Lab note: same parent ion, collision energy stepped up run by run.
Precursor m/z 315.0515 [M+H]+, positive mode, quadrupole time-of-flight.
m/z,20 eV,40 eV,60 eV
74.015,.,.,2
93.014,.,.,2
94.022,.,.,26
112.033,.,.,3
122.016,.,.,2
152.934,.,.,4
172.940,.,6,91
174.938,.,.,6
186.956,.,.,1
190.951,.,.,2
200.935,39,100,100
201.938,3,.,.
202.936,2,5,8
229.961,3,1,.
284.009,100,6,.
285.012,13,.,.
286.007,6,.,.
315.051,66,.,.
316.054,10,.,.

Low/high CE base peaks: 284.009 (C12H12BrFNO+) / 200.935 (C7H3BrFO+).
Q: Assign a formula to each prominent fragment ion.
284.009 C12H12BrFNO+; 200.935 C7H3BrFO+; 172.940 C6H3BrF+; 94.022 C6H3F+
Anyone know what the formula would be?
C13H16BrFN2O
Annotation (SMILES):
CNC1CCCN(C(=O)c2cc(Br)ccc2F)C1
